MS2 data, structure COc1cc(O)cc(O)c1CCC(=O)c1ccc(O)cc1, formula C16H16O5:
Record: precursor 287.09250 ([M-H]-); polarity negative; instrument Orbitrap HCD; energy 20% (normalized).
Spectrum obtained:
mz,intensity,formula
93.03394,112,C6H5O-
135.04440,41,C8H7O2-
139.03922,999,C7H7O3-
147.04431,525,C9H7O2-
151.03920,211,C8H7O3-
193.04965,96,C10H9O4-
287.09158,265,C16H15O5-
